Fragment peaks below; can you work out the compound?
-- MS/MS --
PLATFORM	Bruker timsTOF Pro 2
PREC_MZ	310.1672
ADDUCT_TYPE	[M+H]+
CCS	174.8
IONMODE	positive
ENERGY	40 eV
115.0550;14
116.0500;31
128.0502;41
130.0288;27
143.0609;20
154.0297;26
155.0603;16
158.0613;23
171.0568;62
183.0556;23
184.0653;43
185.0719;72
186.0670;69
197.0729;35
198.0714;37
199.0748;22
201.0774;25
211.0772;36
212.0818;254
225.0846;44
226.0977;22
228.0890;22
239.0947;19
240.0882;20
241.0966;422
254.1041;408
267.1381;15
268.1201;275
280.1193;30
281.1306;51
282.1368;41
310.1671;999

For [M+H]+ the neutral molecule weighs 310.1672 - 1.0073 = 309.1599.
10 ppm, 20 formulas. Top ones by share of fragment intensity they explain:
C17H19N5O +3.1 ppm, 95%
C17H27NS2 +4.6 ppm, 58%
C9H23N7O3S +5.2 ppm, 83%
Annotation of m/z 281.1306 as C15H15N5O+ requires C17H19N5O; C9H23N7O3S cannot supply it.
Best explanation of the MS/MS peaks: C17H19N5O (+3.1 ppm, RDBE 11).
Formulas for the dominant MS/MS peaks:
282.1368 C15H16N5O+, loss of ethylene (C2H4)
281.1306 C15H15N5O+, loss of C2H5
268.1201 C14H14N5O+, loss of C3H6
254.1041 C13H12N5O+, loss of C4H8
241.0966 C12H11N5O+, loss of C5H9
Suggested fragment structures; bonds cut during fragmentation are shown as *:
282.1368 *c1nnc(-c2nn(C)c(=O)c3ccccc23)n1CC(*)(C)C
281.1306 *c1nnc(-c2nn(C)c(=O)c3ccccc23)n1CC(*)(C)C
268.1201 *CCc1nnc(-c2nn(C)c(=O)c3ccccc23)n1C*
Final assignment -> 4-{6,6-dimethyl-5H,6H,7H,8H-[1,2,4]triazolo[4,3-a]pyridin-3-yl}-2-methyl-1,2-dihydrophthalazin-1-one, C17H19N5O, Cn1nc(-c2nnc3n2CC(C)(C)CC3)c2ccccc2c1=O
